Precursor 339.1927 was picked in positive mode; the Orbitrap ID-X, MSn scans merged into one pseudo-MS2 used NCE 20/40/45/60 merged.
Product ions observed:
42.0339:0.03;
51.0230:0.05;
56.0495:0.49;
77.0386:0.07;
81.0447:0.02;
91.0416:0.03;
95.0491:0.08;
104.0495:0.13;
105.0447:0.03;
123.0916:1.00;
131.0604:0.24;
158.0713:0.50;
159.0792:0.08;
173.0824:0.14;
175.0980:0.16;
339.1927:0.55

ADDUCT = [M+H]+
NEUTRAL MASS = 338.1855
PRECURSOR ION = C18H23N6O+
FRAGMENTS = 175.0980 C9H11N4+; 158.0713 C9H8N3+; 131.0604 C8H7N2+; 123.0916 C7H11N2+; 56.0495 C3H6N+
FORMULA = C18H22N6O
RDBE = 11
GROUPS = amide; pyridine; imidazole; pyrazole
SMILES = Cc1nn(C)c(C)c1CCC(=O)NCc1ccc(-n2ccnc2)nc1
